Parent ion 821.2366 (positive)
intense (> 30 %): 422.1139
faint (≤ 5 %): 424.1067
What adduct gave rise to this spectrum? [2M+Na]+. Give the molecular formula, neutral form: C20H21N3O4S. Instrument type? Bruker timsTOF Pro 2. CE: 20 eV. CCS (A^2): 278.7.
